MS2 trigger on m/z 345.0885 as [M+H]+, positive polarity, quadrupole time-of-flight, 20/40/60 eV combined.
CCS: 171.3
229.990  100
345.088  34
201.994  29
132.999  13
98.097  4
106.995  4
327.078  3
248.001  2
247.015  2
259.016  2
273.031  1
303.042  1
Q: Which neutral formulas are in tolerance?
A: C15H15F3N2O2S (+1.7 ppm), C12H14ClFN6O3 (+3.6 ppm), C25H12O2 (-7.3 ppm); 109 CHNOPSFCl formulas within 10 ppm
Q: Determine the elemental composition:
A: C15H15F3N2O2S
Q: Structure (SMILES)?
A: CC1CC(O)CCN1C(=O)c1cccc2sc(C(F)(F)F)nc12
Q: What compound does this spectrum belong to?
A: (2S,4S)-2-methyl-1-[2-(trifluoromethyl)-1,3-benzothiazole-4-carbonyl]piperidin-4-ol
